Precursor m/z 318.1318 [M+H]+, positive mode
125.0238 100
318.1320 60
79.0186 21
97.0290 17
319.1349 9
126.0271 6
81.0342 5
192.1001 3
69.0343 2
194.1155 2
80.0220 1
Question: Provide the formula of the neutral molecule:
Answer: C15H18F3NO3
Question: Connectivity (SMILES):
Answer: O=C(O)c1ccc(CN2CCC(C(F)(F)F)C3(CCC3)C2)o1
Question: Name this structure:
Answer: 5-{[9-(trifluoromethyl)-6-azaspiro[3.5]nonan-6-yl]methyl}furan-2-carboxylic acid
Question: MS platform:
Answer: Bruker timsTOF Pro 2
Question: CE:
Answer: 20/40/60 eV combined
Question: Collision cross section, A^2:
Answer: 167.8
